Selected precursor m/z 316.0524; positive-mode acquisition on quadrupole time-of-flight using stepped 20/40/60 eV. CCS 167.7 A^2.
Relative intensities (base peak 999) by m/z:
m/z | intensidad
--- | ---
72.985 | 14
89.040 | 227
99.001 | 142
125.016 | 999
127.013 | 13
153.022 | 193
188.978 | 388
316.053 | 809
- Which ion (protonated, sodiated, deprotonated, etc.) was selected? [M+H]+
- Uncharged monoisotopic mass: 315.0444
- State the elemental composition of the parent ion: C12H15ClN3O3S+
- What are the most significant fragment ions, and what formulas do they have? 188.978 C7H6ClO2S+, 89.040 C7H5+
- Loss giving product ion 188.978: C5H9N3O
- Neutral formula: C12H14ClN3O3S
- What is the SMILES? Cc1ccc(Cl)c(S(=O)(=O)Nc2nnc(C(C)C)o2)c1
